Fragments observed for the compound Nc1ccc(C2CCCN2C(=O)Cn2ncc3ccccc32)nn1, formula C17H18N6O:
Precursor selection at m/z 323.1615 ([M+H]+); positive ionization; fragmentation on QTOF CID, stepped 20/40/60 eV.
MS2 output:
<pre>
77.0391 0.04
94.0657 0.02
96.0564 0.04
103.0549 0.03
104.0506 0.06
121.0768 0.03
131.0612 0.31
133.0643 0.37
136.0878 0.03
146.0722 0.10
148.0879 0.92
165.1142 0.10
177.1146 0.04
205.1092 0.33
323.1616 1.00
</pre>
